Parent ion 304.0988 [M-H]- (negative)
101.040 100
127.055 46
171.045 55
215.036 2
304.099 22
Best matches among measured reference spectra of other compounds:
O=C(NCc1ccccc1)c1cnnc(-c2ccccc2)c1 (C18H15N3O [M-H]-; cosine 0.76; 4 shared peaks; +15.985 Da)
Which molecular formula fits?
C19H15NO3
DBE:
13
Compound:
5-benzoyl-N-(3-methylphenyl)-2-furamide
Report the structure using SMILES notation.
Cc1cccc(NC(=O)c2ccc(C(=O)c3ccccc3)o2)c1
Instrument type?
Orbitrap ID-X, MSn scans merged into one pseudo-MS2
Energy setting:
NCE 20/30/40/60 merged
